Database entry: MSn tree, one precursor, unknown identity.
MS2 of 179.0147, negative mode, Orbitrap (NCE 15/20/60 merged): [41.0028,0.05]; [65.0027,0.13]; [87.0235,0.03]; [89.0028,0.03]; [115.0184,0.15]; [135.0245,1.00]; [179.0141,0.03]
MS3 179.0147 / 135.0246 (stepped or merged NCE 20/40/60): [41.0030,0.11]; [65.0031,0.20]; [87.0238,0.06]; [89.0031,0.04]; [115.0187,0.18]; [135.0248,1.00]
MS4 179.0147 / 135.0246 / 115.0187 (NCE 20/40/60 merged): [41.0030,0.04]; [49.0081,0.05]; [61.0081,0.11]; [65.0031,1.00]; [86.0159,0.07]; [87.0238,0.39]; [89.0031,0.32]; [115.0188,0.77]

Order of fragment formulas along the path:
C9H4FO3-, minus CO2 gives C8H4FO-, minus FH gives C8H3O-
Selected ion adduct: [M-H]-. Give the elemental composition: C9H5FO3. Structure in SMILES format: O=C(O)c1cc2cccc(F)c2o1.
